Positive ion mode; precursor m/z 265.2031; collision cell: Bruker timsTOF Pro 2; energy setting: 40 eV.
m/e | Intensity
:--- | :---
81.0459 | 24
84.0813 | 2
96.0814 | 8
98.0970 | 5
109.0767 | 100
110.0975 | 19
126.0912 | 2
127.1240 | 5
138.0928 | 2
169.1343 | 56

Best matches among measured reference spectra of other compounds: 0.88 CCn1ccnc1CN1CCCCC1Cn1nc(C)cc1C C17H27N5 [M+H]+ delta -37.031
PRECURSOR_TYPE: [M+H]+
Formulas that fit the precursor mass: C14H24N4O (+3.1 ppm), C13H29ClN2O (-3.9 ppm), C13H28O5 (+8.1 ppm); 7 CHNOPSFCl formulas within 10 ppm
MolecularFormula: C14H24N4O
Interpreted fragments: 169.1343 C9H17N2O+, 109.0767 C6H9N2+, 81.0459 C4H5N2+
Q: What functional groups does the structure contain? amide; tertiary amine; piperidine; imidazole
Any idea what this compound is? N-({1-[(1-ethyl-1H-imidazol-2-yl)methyl]piperidin-3-yl}methyl)acetamide
Candidate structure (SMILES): CCn1ccnc1CN1CCCC(CNC(C)=O)C1
